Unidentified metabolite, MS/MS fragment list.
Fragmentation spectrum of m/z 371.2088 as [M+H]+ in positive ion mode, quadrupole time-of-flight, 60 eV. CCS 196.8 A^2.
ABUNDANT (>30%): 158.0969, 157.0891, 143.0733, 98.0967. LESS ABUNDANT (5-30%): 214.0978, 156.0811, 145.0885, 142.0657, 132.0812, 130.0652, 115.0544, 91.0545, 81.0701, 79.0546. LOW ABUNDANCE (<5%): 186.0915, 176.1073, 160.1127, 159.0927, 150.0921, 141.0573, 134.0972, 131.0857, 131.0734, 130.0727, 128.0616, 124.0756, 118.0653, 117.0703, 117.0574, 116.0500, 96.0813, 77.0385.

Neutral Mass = 370.2005
Precursor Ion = C20H27N4O3+
Fragments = 98.0967 C6H12N+; 91.0545 C7H7+; 81.0701 C6H9+
Formula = C20H26N4O3
Rdbe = 10
Groups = ester; amide; methoxy; benzene ring
Smiles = COC(=O)C1(NC(=O)Cc2nnn(-c3ccc(C)cc3)c2C)CCCCC1
Name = methyl 1-{2-[5-methyl-1-(4-methylphenyl)-1H-1,2,3-triazol-4-yl]acetamido}cyclohexane-1-carboxylate
